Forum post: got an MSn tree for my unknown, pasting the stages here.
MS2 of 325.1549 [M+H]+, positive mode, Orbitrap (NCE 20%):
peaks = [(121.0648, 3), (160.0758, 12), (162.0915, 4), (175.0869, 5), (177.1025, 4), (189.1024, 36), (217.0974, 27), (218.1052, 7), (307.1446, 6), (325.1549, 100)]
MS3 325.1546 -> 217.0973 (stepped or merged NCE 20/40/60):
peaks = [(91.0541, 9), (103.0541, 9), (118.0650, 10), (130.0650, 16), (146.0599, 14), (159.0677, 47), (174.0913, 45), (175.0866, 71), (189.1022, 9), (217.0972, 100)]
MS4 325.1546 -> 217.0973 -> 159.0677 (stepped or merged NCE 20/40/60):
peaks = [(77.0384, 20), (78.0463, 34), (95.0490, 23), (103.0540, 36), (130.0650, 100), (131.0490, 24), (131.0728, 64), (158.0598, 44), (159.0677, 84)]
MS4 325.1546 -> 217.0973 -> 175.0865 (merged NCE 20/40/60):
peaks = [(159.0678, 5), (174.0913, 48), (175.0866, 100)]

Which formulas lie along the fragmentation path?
C19H21N2O3+ -(C7H8O)-> C12H13N2O2+ -(C2H4NO)-> C10H9NO+
C19H21N2O3+ -(C7H8O)-> C12H13N2O2+ -(C2H2O)-> C10H11N2O+
{"formula": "C19H20N2O3", "smiles": "Cc1ccc(OCC(=O)NN=C2CCOc3c(C)cccc32)cc1", "name": "N'-(8-methyl-2,3-dihydro-4H-chromen-4-ylidene)-2-(4-methylphenoxy)acetohydrazide"}
